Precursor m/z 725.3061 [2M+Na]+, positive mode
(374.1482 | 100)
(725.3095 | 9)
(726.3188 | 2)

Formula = C20H21N3O3
Rdbe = 12
Instrument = Bruker timsTOF Pro 2
Collision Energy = 20 eV
Ccs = 288.5
